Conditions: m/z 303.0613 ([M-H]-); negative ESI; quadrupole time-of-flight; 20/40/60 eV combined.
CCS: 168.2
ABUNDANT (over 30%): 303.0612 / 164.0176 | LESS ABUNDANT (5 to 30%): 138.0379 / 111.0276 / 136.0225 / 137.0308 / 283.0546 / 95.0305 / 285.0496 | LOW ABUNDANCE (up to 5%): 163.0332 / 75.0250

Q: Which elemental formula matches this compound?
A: C15H13FN2O2S
Q: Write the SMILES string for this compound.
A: c1(C(=O)Nc2sc3c(c2C(N)=O)CCC3)ccccc1F
Q: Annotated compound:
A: 2-(2-fluorobenzamido)-4H,5H,6H-cyclopenta[b]thiophene-3-carboxamide
